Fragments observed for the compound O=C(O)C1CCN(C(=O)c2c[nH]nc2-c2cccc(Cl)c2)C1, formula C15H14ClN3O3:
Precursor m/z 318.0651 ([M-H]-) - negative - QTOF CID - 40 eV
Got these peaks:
114.0571 (I=1000),
177.0222 (I=644),
204.0077 (I=79),
274.0778 (I=148)
